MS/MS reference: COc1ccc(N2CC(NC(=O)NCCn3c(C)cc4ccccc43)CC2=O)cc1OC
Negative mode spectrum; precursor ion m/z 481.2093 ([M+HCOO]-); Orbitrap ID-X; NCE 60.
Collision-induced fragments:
41.9980	9
44.9976	22
59.0244	17
130.0653	100
188.0342	8
203.0576	12
204.0525	2
218.0806	3
